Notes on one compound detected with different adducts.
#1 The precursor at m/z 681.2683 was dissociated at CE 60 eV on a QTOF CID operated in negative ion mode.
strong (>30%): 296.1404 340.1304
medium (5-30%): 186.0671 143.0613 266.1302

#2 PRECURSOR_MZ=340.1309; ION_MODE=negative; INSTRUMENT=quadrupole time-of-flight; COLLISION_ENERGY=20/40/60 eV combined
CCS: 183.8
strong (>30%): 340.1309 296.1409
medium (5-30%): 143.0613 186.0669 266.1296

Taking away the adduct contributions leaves 341.1378 from 681.2683 as [2M-H]-, 341.1382 from 340.1309 as [M-H]-.
Question: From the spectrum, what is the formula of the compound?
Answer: C18H19N3O4
Question: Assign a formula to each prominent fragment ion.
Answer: from the [M-H]- precursor, 296.1409 C17H18N3O2-; 266.1296 C16H16N3O-; 186.0669 C10H8N3O-; 143.0613 C9H7N2-
Question: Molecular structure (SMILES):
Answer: O=C(c1cc(-c2ccccc2)[nH]n1)N1CC2COCCC2(C(=O)O)C1
